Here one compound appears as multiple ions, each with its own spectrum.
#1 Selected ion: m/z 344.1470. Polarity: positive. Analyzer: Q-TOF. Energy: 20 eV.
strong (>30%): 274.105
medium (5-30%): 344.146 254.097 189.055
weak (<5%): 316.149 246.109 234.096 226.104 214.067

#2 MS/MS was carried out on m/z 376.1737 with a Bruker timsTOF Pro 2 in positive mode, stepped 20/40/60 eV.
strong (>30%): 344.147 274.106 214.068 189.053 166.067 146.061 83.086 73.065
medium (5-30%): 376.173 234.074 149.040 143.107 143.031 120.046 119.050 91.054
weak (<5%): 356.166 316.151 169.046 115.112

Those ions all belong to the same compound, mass 375.1659 from 344.1470 as [M+H-CH3OH]+, 375.1664 from 376.1737 as [M+H]+.
- State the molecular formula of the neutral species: C18H24F3NO4
- Which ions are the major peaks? from the [M+H-CH3OH]+ precursor, 274.105 C13H15F3NO2+
- Structure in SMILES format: C(C)(C)(C(=O)OC)C(C)(C)NC(=O)C(C)Oc1ccccc1C(F)(F)F
